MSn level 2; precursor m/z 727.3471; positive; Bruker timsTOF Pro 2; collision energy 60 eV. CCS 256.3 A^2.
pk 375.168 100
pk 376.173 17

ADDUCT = [2M+Na]+
FORMULA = C21H24N2O3
FRAGMENTS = 375.168 C21H24N2NaO3+
